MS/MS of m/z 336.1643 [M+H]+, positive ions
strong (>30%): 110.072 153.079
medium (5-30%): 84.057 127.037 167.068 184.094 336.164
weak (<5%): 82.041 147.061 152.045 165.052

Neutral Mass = 335.1558
Formula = C16H19F2N5O
Precursor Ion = C16H20F2N5O+
Fragments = 184.094 C10H12F2N+; 167.068 C10H9F2+; 153.079 C6H9N4O+; 127.037 C7H5F2+; 84.057 C3H6N3+
Smiles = CC(NC(=O)N1CC(Cc2ccc(F)c(F)c2)C1)c1nncn1C
Name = 3-[(3,4-difluorophenyl)methyl]-N-[1-(4-methyl-4H-1,2,4-triazol-3-yl)ethyl]azetidine-1-carboxamide
Instrument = Bruker timsTOF Pro 2
Collision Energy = 20/40/60 eV combined
Ccs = 170.5
